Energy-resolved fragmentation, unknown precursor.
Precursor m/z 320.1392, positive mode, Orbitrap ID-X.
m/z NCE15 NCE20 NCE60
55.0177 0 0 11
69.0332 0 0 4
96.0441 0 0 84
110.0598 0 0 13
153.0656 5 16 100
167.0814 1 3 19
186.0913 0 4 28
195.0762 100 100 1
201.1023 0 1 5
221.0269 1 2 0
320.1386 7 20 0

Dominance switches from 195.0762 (C9H11N2O3+) to 153.0656 (C7H9N2O2+) across the collision energy range.
What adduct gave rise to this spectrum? [M+H]+. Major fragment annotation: 195.0762 C9H11N2O3+, 167.0814 C8H11N2O2+, 153.0656 C7H9N2O2+, 55.0177 C3H3O+. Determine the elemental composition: C16H18FN3O3. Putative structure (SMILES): c1(=O)[nH]c(C)c(CCC(=O)Nc2ccc(C)c(F)c2)c(=O)n1C.
